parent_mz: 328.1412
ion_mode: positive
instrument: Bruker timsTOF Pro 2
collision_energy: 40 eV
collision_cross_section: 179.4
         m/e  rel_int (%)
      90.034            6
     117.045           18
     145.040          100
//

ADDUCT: [M+H]+
NEUTRAL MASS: 327.1331
FORMULA: C16H17N5O3
FRAGMENTS: 145.040 C8H5N2O+; 117.045 C7H5N2+
RDBE: 11
GROUPS: amide, alcohol, benzene ring, pyrrolidine, pyrazole
SMILES: Cn1cc(OC2CN(C(=O)c3cccc4cn[nH]c34)CC2O)cn1
NAME: (3R,4R)-1-(1H-indazole-7-carbonyl)-4-[(1-methyl-1H-pyrazol-4-yl)oxy]pyrrolidin-3-ol
